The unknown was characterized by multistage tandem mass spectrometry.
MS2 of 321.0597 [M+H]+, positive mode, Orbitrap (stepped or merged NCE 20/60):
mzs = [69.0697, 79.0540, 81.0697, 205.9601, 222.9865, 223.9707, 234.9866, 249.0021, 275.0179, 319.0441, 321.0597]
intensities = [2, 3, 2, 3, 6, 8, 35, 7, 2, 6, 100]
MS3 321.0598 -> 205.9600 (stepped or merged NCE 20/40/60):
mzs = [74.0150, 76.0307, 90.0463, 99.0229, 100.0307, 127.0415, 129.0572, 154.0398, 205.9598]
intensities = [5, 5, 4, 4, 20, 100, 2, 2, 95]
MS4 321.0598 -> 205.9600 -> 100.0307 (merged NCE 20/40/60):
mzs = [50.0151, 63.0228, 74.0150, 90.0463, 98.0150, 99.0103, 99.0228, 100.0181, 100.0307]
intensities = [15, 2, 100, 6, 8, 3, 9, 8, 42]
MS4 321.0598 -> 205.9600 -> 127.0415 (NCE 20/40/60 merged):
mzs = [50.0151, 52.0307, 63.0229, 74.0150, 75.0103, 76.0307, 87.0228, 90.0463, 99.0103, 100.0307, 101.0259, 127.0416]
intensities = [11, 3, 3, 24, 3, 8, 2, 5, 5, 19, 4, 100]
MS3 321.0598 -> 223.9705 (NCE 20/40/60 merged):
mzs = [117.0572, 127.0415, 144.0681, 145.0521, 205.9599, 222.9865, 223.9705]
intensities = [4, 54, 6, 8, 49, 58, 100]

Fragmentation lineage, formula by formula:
C15H18BrN2O+ -(C6H13NO)-> C9H5BrN+ -(Br)-> C9H5N+
1. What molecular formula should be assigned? C15H17BrN2O
2. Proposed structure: OCC1CCN(c2ccc3ccc(Br)cc3n2)CC1
